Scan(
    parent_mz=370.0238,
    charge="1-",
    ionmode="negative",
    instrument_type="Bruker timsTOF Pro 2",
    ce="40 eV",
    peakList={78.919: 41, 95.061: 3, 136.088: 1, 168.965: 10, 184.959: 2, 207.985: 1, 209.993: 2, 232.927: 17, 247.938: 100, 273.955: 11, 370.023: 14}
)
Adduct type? [M-H]-
Which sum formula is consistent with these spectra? C14H18BrN3O2S
Known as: 4-bromo-N-[1-(1,3-dimethyl-1H-pyrazol-4-yl)ethyl]-2-methylbenzene-1-sulfonamide
What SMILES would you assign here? Cc1cc(Br)ccc1S(=O)(=O)NC(C)c1cn(C)nc1C
